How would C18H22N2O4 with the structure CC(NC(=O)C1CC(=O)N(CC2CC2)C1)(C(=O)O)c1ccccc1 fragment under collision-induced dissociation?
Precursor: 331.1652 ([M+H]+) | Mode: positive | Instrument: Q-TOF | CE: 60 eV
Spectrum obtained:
# Abundant (over 30%)
103.055
# Less abundant (5 to 30%)
121.065, 120.081, 112.039, 84.081, 84.045, 77.039
# Low abundance (up to 5%)
100.040, 91.055, 79.054
Ion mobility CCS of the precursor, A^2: 180.9
